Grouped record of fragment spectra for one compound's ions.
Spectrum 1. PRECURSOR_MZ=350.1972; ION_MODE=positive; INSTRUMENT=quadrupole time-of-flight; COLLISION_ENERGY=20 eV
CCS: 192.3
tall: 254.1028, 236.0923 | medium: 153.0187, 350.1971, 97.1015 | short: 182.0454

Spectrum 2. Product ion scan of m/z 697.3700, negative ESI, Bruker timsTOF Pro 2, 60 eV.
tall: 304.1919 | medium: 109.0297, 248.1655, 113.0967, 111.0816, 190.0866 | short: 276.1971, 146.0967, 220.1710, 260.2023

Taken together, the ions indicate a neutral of 349.1899 from 350.1972 as [M+H]+; 349.1886 from 697.3700 as [2M-H]-.
Formula: C19H27NO5
Fragments: from the [M+H]+ precursor, 254.1028 C12H16NO5+; 236.0923 C12H14NO4+; 153.0187 C7H5O4+; 97.1015 C7H13+
Smiles: Cc1cc(C(=O)N2CCC(OC3CCC(C)CC3)CC2)oc1C(=O)O
